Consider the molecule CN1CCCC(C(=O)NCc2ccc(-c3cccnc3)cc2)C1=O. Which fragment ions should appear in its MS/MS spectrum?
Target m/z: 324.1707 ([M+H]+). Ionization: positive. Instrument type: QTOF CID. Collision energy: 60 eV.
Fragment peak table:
115.0548 2
141.0707 3
154.0658 3
155.0732 4
166.0658 2
167.0741 28
168.0815 31
169.0891 100
211.0873 41
